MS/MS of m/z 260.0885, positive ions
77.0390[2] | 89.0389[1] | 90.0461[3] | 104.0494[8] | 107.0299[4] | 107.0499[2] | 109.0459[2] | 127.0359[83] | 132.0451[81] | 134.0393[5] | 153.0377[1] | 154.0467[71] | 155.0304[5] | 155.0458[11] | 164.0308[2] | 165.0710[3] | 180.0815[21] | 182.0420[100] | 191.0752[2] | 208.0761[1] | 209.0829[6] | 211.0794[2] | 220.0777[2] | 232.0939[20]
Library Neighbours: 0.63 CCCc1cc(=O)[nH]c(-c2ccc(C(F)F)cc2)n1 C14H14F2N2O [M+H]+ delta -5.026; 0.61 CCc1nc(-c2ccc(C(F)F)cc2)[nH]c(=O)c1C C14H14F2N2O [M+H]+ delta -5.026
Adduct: [M+H-CH3OH]+
Formula: C16H15F2NO2
Neutral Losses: C6H6 (benzene) to 182.0420
Smiles: COC(C(=O)Nc1cccc(C(F)F)c1)c1ccccc1
Instrument: Bruker timsTOF Pro 2
Collision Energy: 40 eV
